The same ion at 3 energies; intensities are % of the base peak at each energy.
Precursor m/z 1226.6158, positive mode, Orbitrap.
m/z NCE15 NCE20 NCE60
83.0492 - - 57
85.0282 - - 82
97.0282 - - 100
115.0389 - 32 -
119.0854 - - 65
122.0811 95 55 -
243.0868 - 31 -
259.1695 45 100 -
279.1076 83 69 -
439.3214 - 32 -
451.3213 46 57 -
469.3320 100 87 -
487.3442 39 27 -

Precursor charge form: [M+NH4]+
Q: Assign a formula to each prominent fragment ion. 279.1076 C11H19O8+; 243.0868 C11H15O6+; 115.0389 C5H7O3+; 97.0282 C5H5O2+; 85.0282 C4H5O2+
Empirical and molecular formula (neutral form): C57H92O27
Predicted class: Prenol lipids / Terpene glycosides
Which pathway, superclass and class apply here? Terpenoids / Triterpenoids
Record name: Butyroside A
Identify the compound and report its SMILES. CC1OC(OC2C(OC(=O)C34CCC(C)(C)CC3C3=CCC5C6(C)CC(O)C(OC7OC(CO)C(O)C(O)C7O)C(C)(CO)C6C(O)CC5(C)C3(C)CC4)OCC(O)C2O)C(O)C(O)C1OC1OCC(O)C(OC2OCC(O)(CO)C2O)C1O
Best-documented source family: Sapotaceae
